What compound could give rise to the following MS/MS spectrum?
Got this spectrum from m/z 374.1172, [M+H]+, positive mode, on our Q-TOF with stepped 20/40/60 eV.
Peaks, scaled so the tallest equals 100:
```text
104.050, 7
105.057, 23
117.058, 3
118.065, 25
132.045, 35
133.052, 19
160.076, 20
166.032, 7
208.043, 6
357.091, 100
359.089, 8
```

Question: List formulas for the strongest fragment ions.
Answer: 357.091 C18H17N2O4S+, 160.076 C10H10NO+, 132.045 C8H6NO+, 118.065 C8H8N+, 105.057 C7H7N+
Question: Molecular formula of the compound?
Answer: C18H19N3O4S
Question: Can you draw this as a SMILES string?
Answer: CC(=O)N1CCc2ccc(S(=O)(=O)N(C)c3ccc(C(N)=O)cc3)cc21
